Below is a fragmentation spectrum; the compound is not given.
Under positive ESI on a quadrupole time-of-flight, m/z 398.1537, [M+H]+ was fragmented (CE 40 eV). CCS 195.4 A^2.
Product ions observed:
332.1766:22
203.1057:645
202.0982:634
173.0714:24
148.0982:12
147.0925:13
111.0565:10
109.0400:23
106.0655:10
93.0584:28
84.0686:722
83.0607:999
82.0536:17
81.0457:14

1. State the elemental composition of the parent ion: C21H24N3O3S+
2. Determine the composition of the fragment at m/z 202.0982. C11H12N3O+
3. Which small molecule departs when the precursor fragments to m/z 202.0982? C10H12O2S
4. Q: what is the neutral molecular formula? C21H23N3O3S
5. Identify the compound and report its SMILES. Cc1c(NS(=O)(=O)c2ccc3c(c2)CCCC3)c(=O)n(-c2ccccc2)n1C
